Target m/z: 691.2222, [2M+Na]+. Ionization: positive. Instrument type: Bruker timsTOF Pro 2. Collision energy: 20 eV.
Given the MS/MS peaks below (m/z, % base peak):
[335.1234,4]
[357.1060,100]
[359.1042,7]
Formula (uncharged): C14H20F2N2O3S.
